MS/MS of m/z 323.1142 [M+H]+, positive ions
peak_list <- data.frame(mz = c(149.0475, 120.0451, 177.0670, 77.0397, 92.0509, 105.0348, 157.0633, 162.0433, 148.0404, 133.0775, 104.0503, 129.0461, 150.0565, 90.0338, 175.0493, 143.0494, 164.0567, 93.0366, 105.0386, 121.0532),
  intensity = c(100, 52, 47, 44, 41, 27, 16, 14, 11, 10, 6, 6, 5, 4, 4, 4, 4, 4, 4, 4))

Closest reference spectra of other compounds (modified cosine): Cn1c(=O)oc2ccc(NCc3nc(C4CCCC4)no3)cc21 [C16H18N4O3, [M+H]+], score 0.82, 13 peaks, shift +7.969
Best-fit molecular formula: C17H14N4O3
Diagnostic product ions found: 77.0397 = phenyl
Moieties: aniline nitrogen; benzene ring
Propose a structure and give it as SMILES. Cn1c(=O)oc2ccc(NCc3noc(-c4ccccc4)n3)cc21
Which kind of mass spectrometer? Bruker timsTOF Pro 2
Energy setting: 60 eV
CCS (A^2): 267.4
